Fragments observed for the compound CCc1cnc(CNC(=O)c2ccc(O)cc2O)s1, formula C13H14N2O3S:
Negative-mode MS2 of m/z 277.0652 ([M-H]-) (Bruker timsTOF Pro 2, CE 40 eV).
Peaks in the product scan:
'78.0349': 35 | '82.9860': 5 | '90.0354': 6 | '91.0192': 37 | '109.0292': 24 | '112.0228': 100 | '121.0300': 8 | '134.0253': 28 | '135.0089': 75 | '137.0259': 3 | '141.0484': 4 | '148.0411': 11 | '152.0366': 7 | '164.0353': 14 | '191.0463': 13 | '277.0661': 6
CCS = 168.0
